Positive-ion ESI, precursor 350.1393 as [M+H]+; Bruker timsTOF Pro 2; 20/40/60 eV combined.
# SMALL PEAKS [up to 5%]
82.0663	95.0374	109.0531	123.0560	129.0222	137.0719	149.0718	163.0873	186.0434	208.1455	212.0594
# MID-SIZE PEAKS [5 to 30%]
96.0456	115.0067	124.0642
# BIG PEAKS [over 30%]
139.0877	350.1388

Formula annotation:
C16H20ClN5O2
Identity:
2-(4-chloro-1H-pyrazol-1-yl)-1-[(3S)-3-{[2-(dimethylamino)pyridin-3-yl]oxy}pyrrolidin-1-yl]ethan-1-one
SMILES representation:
CN(C)c1ncccc1OC1CCN(C(=O)Cn2cc(Cl)cn2)C1
